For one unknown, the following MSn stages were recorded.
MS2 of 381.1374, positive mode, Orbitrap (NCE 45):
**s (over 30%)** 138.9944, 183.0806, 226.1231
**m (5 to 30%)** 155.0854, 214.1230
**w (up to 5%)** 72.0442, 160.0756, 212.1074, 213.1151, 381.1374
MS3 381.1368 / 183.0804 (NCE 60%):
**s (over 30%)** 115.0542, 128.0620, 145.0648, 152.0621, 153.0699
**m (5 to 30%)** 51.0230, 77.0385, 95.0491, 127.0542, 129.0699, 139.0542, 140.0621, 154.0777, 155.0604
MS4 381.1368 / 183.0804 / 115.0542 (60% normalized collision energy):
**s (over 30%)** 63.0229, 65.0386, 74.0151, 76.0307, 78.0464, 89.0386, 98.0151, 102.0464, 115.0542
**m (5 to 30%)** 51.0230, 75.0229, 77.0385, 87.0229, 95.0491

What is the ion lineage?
C22H22ClN2O2+, minus C9H11ClN2O gives C13H11O+, minus C4H4O gives C9H7+
Q: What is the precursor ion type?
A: [M+H]+
Q: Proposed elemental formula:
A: C22H21ClN2O2
Q: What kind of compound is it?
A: Benzoyl derivatives
Q: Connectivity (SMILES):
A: O=C(c1ccc(Cl)cc1)N1CCC(=Cc2ccc(C3=NCCO3)cc2)CC1
